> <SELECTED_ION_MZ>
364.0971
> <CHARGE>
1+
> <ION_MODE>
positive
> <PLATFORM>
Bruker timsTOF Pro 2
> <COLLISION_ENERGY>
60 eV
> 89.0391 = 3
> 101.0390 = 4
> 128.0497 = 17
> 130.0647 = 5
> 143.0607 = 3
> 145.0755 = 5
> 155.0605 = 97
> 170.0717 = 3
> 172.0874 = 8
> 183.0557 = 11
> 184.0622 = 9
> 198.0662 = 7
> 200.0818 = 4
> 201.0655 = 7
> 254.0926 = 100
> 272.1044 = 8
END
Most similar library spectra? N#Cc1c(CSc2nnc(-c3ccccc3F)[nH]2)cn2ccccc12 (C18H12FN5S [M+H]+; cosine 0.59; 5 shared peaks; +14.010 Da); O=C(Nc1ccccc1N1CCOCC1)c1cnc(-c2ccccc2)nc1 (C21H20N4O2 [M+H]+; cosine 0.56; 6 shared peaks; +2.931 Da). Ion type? [M+H]+. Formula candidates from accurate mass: C11H20F2NO8P (+1.0 ppm), C16H17N3O5S (+2.6 ppm), C8H20Cl2FN9S (-6.9 ppm); 109 CHNOPSFCl formulas within 10 ppm. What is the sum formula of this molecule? C16H17N3O5S. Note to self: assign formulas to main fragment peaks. 272.1044 C14H14N3O3+; 254.0926 C14H12N3O2+; 201.0655 C11H9N2O2+; 198.0662 C11H8N3O+; 183.0557 C11H7N2O+; 172.0874 C10H10N3+; 155.0605 C10H7N2+; 128.0497 C9H6N+. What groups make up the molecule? carboxylic acid; amide; sulfone; benzene ring; pyrazole. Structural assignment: O=C(O)c1ccn(-c2cccc(CNC(=O)C3CCS(=O)(=O)C3)c2)n1.
